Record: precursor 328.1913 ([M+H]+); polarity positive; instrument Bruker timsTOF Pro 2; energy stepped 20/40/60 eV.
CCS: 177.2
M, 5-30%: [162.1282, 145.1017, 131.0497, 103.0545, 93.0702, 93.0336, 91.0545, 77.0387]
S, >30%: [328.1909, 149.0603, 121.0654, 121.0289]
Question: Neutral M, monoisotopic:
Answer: 327.1834
Question: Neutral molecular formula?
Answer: C20H25NO3
Question: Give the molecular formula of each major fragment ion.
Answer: 162.1282 C11H16N+, 149.0603 C9H9O2+, 131.0497 C9H7O+, 121.0654 C8H9O+, 121.0289 C7H5O2+, 103.0545 C8H7+, 93.0336 C6H5O+, 91.0545 C7H7+
Question: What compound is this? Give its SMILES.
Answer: CCOc1ccccc1C(=O)NCC(C)(CO)Cc1ccccc1
